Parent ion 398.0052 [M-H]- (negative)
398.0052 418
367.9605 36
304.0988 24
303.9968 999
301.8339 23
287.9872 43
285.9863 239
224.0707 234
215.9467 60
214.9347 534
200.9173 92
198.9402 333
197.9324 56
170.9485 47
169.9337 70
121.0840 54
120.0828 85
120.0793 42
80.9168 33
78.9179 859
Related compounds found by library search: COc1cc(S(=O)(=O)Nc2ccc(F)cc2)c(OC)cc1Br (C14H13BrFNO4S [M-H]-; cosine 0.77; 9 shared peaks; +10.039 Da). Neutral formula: C16H18BrNO4S. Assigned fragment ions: 198.9402 C7H4BrO2-, 120.0828 C8H10N-, 78.9179 Br-. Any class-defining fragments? 78.9179 = bromide. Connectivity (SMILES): COc1cc(S(=O)(=O)Nc2cccc(C)c2C)c(OC)cc1Br. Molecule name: 4-bromo-N-(2,3-dimethylphenyl)-2,5-dimethoxybenzene-1-sulfonamide. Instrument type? Bruker timsTOF Pro 2. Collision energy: 40 eV. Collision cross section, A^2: 180.7.
